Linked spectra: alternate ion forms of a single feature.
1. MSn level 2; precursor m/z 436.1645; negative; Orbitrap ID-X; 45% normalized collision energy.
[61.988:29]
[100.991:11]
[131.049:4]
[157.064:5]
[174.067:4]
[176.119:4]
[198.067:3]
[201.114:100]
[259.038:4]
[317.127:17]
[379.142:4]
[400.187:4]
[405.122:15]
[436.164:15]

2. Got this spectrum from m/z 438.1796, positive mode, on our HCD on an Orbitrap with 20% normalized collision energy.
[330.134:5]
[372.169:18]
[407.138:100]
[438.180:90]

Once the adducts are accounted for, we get 437.1718 from 436.1645 as [M-H]-, 437.1723 from 438.1796 as [M+H]+.
formula: C22H24ClN7O
fragments: from the [M-H]- precursor, 405.122 C21H18ClN6O-, 400.187 C22H22N7O-, 379.142 C20H20ClN6-, 201.114 C11H13N4-, 176.119 C10H14N3-
smiles: CNC(=O)c1ccccc1Nc1nc(Nc2ccc(N3CCNCC3)cc2)ncc1Cl
